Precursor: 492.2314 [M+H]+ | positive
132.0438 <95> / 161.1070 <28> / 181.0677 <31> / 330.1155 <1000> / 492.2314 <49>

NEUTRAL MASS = 491.2243
FORMULA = C28H33N3O3S
SMILES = CC(C)(C)c1ccc(S(=O)(=O)NCc2ccc(C(=O)N3CCN(c4ccccc4)CC3)cc2)cc1
INSTRUMENT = Orbitrap ID-X
COLLISION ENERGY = NCE 30
